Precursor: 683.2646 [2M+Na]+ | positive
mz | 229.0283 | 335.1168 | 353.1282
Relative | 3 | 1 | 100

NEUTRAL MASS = 330.1380
FORMULA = C18H19FN2O3
INSTRUMENT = Bruker timsTOF Pro 2
COLLISION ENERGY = 60 eV
CCS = 249.3
